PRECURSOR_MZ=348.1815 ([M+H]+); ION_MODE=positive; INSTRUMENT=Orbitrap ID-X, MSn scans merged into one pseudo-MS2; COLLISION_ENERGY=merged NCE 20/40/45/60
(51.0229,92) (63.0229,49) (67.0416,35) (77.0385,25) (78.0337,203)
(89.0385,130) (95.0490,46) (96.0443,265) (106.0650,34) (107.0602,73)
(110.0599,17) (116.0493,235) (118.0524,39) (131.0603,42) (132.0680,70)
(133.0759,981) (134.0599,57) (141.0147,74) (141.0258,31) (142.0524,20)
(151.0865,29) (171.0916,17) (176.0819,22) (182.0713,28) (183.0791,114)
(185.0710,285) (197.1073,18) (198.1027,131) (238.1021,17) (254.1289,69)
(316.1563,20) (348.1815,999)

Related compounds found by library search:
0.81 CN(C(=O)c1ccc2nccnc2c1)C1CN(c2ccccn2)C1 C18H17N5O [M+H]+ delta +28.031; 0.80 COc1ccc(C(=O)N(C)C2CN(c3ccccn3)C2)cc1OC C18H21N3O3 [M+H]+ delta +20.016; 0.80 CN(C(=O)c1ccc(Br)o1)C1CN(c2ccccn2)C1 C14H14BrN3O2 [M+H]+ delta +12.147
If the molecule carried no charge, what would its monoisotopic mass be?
347.1746
Which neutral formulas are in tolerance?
C20H21N5O (-1.1 ppm), C14H26ClF4N3 (-2.6 ppm), C15H21F4N5 (+2.6 ppm), C17H27F2NO2S (+3.4 ppm), C17H22FN5O2 (-4.4 ppm); 19 CHNOPSFCl formulas within 5 ppm
Neutral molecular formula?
C20H21N5O
RDB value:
13
Key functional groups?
amide; benzene ring; pyridine; pyrazole
Give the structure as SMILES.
CN(C(=O)c1cc(-c2ccccc2)nn1C)C1CN(c2ccccn2)C1
